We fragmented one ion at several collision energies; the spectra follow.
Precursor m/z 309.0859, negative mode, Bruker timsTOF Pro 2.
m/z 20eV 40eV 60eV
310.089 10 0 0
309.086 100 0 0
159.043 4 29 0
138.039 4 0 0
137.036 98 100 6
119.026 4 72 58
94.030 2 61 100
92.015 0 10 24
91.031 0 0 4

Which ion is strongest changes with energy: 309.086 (C15H12F3N2O2-) at the low end, 94.030 (C5H4NO-) at the high end.
- What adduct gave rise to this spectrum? [M-H]-
- Assign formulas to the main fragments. 159.043 C8H6F3-, 137.036 C6H5N2O2-, 119.026 C6H3N2O-, 94.030 C5H4NO-, 92.015 C5H2NO-
- Composition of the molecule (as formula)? C15H13F3N2O2
- Structure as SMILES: O=C(NCCc1ccc(C(F)(F)F)cc1)c1cccnc1O
